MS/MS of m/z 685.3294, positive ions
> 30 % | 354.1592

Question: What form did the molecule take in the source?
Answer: [2M+Na]+
Question: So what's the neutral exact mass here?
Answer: 331.1696
Question: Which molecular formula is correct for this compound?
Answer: C18H22FN3O2
Question: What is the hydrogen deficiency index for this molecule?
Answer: 9
Question: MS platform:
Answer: Bruker timsTOF Pro 2
Question: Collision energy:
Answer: 20 eV
Question: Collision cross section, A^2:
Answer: 251.1
